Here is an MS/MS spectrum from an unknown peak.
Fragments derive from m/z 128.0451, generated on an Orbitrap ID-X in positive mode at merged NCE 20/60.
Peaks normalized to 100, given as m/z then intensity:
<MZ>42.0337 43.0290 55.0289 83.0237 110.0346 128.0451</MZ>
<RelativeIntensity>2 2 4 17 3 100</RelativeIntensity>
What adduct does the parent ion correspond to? [M+H]+
What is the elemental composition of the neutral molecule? C4H5N3O2
Structural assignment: Cn1cnc(C(=O)O)n1
